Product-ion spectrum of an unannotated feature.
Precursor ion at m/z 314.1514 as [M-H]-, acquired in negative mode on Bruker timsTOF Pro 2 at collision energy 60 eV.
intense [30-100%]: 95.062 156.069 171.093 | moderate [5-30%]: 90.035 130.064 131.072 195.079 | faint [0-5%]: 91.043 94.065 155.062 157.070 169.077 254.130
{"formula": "C17H21N3O3", "smiles": "c1c(C)nn(-c2ccc(C(=O)NCC3COCC3O)cc2)c1C"}
